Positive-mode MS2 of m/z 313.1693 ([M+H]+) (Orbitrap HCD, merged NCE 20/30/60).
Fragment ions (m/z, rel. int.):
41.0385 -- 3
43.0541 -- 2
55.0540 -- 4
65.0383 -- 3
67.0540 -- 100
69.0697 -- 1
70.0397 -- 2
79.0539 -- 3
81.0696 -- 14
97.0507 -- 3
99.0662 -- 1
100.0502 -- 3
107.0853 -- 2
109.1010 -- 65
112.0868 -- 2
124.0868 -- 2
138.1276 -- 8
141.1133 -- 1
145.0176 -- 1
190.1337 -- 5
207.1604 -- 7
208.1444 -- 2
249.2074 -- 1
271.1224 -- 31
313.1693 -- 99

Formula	C14H24N4O2S
Smiles	CC(C)n1ncnc1CNS(=O)(=O)CC12CCC(CC1)C2
